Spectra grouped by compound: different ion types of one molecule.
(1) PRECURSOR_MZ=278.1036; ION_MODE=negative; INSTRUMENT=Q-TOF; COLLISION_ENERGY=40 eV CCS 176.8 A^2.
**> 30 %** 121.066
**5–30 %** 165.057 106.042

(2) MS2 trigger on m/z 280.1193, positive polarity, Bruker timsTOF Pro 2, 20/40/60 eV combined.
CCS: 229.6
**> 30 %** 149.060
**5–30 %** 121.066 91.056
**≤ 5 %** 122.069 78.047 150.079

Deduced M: 279.1109 from 278.1036 as [M-H]-; 279.1120 from 280.1193 as [M+H]+.
Formula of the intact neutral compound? C14H17NO5. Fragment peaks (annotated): from the [M-H]- precursor, 121.066 C8H9O-, 106.042 C7H6O-. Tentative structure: COc1ccc(C(=O)N2CCOCC2C(=O)O)c(C)c1.
